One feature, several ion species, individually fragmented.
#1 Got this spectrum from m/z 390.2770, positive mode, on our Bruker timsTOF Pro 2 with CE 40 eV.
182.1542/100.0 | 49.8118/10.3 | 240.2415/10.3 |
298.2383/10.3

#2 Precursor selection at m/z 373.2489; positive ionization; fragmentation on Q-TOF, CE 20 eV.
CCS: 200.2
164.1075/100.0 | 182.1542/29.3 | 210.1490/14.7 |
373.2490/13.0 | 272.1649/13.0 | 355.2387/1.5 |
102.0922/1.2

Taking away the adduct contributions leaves 372.2432 from 390.2770 as [M+NH4]+, 372.2416 from 373.2489 as [M+H]+.
What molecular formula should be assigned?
C22H32N2O3
Exercise: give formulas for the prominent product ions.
from the [M+NH4]+ precursor, 182.1542 C11H20NO+
Known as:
N-[4-(8-hydroxy-4-methyl-1,2,3,4-tetrahydroquinoline-1-carbonyl)cyclohexyl]-2,2-dimethylpropanamide
Which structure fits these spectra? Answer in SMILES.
C1CC(NC(=O)C(C)(C)C)CCC1C(=O)N1CCC(C)c2cccc(O)c21
